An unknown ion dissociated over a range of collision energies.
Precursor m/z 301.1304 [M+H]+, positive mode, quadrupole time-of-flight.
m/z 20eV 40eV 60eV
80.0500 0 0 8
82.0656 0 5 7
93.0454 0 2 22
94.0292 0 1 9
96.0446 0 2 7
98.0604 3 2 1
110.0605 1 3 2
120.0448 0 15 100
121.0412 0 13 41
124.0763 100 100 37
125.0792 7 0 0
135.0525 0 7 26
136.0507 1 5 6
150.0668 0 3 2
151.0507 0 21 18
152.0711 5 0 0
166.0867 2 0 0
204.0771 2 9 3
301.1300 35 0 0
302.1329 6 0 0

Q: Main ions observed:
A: 124.0763 C7H10NO+, 93.0454 C5H5N2+
Q: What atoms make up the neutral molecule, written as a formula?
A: C15H16N4O3
Q: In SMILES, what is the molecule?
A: c1(-c2ccncc2OC)noc(CCCc2ncc(C)o2)n1
